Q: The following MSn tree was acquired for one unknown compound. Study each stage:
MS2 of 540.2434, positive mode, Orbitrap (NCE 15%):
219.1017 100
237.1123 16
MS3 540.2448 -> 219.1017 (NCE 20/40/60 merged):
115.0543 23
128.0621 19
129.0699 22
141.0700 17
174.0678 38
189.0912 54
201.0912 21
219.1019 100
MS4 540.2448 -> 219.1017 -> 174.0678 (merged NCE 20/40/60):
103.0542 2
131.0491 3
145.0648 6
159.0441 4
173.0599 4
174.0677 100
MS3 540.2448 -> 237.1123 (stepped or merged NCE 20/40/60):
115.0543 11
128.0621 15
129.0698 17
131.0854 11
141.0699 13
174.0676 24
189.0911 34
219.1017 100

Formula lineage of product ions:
C26H38NO11+ -(C13H23NO8)-> C13H15O3+ -(C2H5O)-> C11H10O2+
C26H38NO11+ -(C13H21NO7)-> C13H17O4+
ADDUCT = [M+NH4]+
FORMULA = C26H34O11
SMILES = COc1cc(C2c3cc(O)c(OC)cc3CC(COC3OC(CO)C(O)C(O)C3O)C2CO)ccc1O
